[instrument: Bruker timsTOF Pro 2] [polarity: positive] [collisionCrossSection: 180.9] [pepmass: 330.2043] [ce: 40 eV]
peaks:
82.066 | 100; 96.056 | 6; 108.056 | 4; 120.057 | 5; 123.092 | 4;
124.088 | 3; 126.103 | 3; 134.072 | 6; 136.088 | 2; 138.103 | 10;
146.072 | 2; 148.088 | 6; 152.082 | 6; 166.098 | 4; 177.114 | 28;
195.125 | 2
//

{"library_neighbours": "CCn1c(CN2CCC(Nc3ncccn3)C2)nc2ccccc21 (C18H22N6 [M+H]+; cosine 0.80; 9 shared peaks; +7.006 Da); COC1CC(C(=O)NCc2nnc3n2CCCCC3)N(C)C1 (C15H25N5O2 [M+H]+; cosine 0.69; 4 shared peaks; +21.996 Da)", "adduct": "[M+H]+", "formula": "C16H23N7O", "fragments": "177.114 C9H13N4+; 152.082 C7H10N3O+; 148.088 C8H10N3+; 138.103 C7H12N3+; 134.072 C7H8N3+; 120.057 C6H6N3+; 96.056 C4H6N3+; 82.066 C5H8N+", "smiles": "c1(C)nn(C)c(C)c1NC(=O)CN1CCC(Nc2ncccn2)C1"}
